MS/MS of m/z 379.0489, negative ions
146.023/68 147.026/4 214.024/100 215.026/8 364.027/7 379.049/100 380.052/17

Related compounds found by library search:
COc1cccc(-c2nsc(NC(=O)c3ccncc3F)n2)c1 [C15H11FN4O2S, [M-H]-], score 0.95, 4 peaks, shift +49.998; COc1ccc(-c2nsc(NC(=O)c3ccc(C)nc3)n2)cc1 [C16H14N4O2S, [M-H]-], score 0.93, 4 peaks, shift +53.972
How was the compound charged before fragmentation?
[M-H]-
Exact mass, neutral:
380.0555
Possible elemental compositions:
C20H19Cl2FS (-1.8 ppm), C16H11F3N4O2S (+1.8 ppm), C19H16ClF2O2P (+4.5 ppm), C20H13ClF4O (-7.7 ppm); 191 CHNOPSFCl formulas within 10 ppm
Q: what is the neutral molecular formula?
C16H11F3N4O2S
Connectivity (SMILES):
COc1ccc(-c2nsc(NC(=O)c3cccnc3C(F)(F)F)n2)cc1
Instrument:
Bruker timsTOF Pro 2
Which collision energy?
20/40/60 eV combined
Collision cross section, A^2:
186.4
